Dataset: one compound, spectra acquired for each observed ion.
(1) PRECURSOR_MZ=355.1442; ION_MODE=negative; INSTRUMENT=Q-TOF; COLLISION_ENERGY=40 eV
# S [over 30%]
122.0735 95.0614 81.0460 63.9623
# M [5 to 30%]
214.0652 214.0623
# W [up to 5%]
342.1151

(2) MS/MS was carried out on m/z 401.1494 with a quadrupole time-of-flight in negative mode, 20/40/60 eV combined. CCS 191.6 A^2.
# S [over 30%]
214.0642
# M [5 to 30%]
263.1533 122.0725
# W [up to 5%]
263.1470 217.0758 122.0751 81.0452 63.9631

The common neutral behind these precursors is 356.1515 from 355.1442 as [M-H]-, 356.1512 from 401.1494 as [M+HCOO]-.
Formula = C15H24N4O4S
Fragments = from the [M+HCOO]- precursor, 214.0642 C8H12N3O2S-, 122.0725 C6H8N3-, 81.0452 C4H5N2-, 63.9631 O2S-
Smiles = Cn1cc(C2CS(=O)(=O)CCN2C(=O)NCC2(OC)CCC2)cn1
